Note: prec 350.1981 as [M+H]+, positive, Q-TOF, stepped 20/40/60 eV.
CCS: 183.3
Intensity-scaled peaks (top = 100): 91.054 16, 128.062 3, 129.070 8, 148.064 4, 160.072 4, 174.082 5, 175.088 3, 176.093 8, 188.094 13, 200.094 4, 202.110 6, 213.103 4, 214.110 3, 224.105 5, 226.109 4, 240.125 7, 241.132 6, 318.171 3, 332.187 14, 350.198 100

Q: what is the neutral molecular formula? C20H23N5O
Annotated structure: c1cccc(C2(CO)CCCN(c3ncnc4c3ncn4C3CC3)C2)c1
